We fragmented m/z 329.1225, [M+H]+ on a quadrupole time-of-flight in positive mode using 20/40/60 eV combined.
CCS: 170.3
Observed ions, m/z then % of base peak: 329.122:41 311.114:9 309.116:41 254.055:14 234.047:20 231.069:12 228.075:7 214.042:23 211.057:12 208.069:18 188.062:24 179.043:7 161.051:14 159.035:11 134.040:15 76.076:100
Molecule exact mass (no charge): 328.1147. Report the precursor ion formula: C14H16F3N4O2+. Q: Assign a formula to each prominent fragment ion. 311.114 C14H14F3N4O+, 309.116 C14H15F2N4O2+, 254.055 C11H7F3N3O+, 234.047 C11H6F2N3O+, 231.069 C8H9F2N4O2+, 214.042 C11H5FN3O+, 188.062 C10H7FN3+, 76.076 C3H10NO+. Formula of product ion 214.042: C11H5FN3O+. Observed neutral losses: H2O (water) to 311.114; FH (hydrogen fluoride) to 309.116. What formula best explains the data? C14H15F3N4O2. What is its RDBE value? 8. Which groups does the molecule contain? alcohol, urea, benzene ring, pyrazole, trifluoromethyl. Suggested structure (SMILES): CC(CO)NC(=O)Nc1cnn(-c2ccccc2)c1C(F)(F)F. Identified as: 3-[(2S)-1-hydroxypropan-2-yl]-1-[1-phenyl-5-(trifluoromethyl)-1H-pyrazol-4-yl]urea.
